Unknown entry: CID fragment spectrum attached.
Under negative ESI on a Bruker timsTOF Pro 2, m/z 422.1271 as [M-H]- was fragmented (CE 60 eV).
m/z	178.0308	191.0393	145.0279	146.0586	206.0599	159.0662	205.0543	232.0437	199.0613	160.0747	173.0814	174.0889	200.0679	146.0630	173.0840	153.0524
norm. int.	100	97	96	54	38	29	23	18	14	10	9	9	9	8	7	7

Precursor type [M-H]-; M(neutral) = 422.1271 + 1.0073 = 423.1344 Da.
Accurate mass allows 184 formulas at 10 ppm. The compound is C19H20F3N5OS (+0.7 ppm, 11 rings plus double bonds).
Sub-formulas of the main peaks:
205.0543 C9H9N4S-, loss of C10H10F3NO
199.0613 C10H7N4O-, loss of C9H12F3NS
191.0393 C8H7N4S-, loss of C11H12F3NO
145.0279 C7H4F3-, loss of C12H15N5OS
The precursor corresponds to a C19H20F3N5OS species with structure CSc1nc2nc(C)c(CCC(=O)NCc3cccc(C(F)(F)F)c3)c(C)n2n1.
